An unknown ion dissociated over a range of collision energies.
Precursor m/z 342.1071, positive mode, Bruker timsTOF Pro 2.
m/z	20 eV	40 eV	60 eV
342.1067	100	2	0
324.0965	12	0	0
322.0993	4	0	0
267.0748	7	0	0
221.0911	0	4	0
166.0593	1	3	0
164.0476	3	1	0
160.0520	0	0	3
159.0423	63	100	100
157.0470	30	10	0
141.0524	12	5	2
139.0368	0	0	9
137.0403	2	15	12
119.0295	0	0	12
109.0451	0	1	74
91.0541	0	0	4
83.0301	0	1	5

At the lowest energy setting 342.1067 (C15H15F3N3O3+) is the base peak; at the highest, 159.0423 (C8H6F3+) is.
Note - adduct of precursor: [M+H]+. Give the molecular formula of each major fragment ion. 324.0965 C15H13F3N3O2+, 159.0423 C8H6F3+, 119.0295 C8H4F+, 109.0451 C7H6F+. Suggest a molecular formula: C15H14F3N3O3. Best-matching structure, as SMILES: CN(Cc1cccc(C(F)(F)F)c1)C(=O)c1c(C(=O)O)cnn1C.
